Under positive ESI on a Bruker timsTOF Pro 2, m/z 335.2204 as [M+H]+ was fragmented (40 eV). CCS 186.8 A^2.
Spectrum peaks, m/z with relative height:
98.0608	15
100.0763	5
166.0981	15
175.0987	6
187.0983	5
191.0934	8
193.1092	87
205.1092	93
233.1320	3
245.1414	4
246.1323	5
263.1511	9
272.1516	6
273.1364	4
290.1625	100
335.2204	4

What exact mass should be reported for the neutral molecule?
334.2117
Which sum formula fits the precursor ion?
C16H27N6O2+
What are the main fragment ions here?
290.1625 C14H20N5O2+, 263.1511 C13H19N4O2+, 205.1092 C10H13N4O+, 193.1092 C9H13N4O+, 191.0934 C9H11N4O+, 175.0987 C9H11N4+, 166.0981 C8H12N3O+, 98.0608 C5H8NO+
Label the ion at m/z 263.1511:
C13H19N4O2+
What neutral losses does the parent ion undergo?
C2H7N (dimethylamine or ethylamine) to 290.1625
Identify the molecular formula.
C16H26N6O2
What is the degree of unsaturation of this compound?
7
Substructures:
amide; alcohol; tertiary amine; aniline nitrogen; pyrrolidine; pyrimidine
In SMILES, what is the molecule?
CN(C)CC1CC(O)CN1c1cc(N2CC(CC(N)=O)C2)ncn1
